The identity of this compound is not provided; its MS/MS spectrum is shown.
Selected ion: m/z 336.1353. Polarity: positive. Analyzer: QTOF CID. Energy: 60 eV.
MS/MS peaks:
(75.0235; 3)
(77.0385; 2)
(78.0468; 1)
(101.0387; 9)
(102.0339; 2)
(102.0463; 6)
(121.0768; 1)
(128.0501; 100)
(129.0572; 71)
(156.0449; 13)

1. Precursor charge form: [M+H]+
2. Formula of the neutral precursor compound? C19H17N3O3
3. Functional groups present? amide, methoxy, carbamate, benzene ring, pyridine
4. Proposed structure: C(=O)(Nc1ccc(N(C)C(=O)OC)cc1)c1cccc2ncccc12
